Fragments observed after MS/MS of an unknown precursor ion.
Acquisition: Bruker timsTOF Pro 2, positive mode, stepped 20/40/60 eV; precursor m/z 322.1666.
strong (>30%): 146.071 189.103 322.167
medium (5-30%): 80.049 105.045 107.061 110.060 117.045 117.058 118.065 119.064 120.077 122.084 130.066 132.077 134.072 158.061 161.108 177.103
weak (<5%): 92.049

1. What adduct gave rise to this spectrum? [M+H]+
2. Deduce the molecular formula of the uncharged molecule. C18H19N5O
3. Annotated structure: n1ccc(C)c(C#N)c1NCC1CC(=O)N(C)C1c1ccncc1
